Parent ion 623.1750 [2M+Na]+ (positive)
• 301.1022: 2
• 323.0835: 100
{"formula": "C11H11F3N6O", "instrument": "Bruker timsTOF Pro 2", "collision_energy": "20 eV", "ccs": "235.8"}
